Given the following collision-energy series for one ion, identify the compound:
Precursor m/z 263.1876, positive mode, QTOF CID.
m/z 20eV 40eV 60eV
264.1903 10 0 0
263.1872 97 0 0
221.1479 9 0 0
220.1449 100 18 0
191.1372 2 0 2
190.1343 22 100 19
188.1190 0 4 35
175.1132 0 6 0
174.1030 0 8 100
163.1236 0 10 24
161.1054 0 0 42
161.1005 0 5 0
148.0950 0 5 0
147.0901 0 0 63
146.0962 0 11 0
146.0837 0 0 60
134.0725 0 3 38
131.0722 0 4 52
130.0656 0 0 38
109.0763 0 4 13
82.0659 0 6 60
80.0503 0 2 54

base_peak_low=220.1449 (C12H18N3O+); base_peak_high=174.1030 (C10H12N3+)
Precursor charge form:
[M+H]+
Candidate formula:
C14H22N4O
Proposed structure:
CC1CN(c2ncnc3c2CN(C)CC3)CC1CO
